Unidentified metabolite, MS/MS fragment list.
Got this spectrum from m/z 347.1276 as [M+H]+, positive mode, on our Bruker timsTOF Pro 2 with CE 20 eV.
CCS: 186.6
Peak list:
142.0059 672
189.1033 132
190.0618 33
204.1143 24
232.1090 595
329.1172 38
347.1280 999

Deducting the [M+H]+ adduct from the precursor gives 347.1276 - 1.0073 = 346.1203 Da.
Against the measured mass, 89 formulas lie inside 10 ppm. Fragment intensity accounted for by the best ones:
C12H16F2N6O4 +0.6 ppm, 100%
C17H19ClN4O2 +1.9 ppm, 100%
C16H19N4O3P +2.4 ppm, 100%
Coverage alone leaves C17H19ClN4O2 and C12H16F2N6O4 tied. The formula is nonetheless C17H19ClN4O2 (+1.9 ppm, RDBE 10).
The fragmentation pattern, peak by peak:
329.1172 C17H18ClN4O+, loss of water (H2O)
190.0618 C9H8N3O2+, loss of C8H12ClN
142.0059 C6H5ClNO+, loss of C11H15N3O
Fragmentation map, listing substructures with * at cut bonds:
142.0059 *C(=O)c1cc(Cl)cn1C
Confirmed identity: N-[5-carbamoyl-2-(pyrrolidin-1-yl)phenyl]-4-chloro-1-methyl-1H-pyrrole-2-carboxamide, C17H19ClN4O2, Cn1cc(Cl)cc1C(=O)Nc1cc(C(N)=O)ccc1N1CCCC1
